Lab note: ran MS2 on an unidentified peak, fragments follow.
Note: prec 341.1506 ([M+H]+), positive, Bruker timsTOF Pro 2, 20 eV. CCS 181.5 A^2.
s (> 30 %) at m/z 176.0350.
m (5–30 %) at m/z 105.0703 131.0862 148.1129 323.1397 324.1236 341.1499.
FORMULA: C19H20N2O4
GROUPS: amide, lactam, alcohol, benzene ring
SMILES: Cc1ccccc1CC(CO)NC(=O)c1ccc2c(c1)OCC(=O)N2
NAME: N-[1-hydroxy-3-(2-methylphenyl)propan-2-yl]-3-oxo-3,4-dihydro-2H-1,4-benzoxazine-7-carboxamide
